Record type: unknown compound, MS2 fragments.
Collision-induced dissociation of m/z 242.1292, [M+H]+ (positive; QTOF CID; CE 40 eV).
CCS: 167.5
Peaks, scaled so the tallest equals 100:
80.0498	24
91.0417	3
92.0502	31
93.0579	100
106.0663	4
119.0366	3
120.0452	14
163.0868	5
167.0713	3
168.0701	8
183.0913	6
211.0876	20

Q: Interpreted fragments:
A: 211.0876 C13H11N2O+; 120.0452 C7H6NO+; 93.0579 C6H7N+; 92.0502 C6H6N+; 80.0498 C5H6N+
Q: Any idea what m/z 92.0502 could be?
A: C6H6N+
Q: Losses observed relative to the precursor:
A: CH5N (methylamine) to 211.0876
Q: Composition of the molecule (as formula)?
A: C14H15N3O
Q: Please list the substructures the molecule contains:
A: amide, aniline nitrogen, benzene ring, pyridine
Q: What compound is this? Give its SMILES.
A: CNC(=O)c1ccc(NCc2ccncc2)cc1
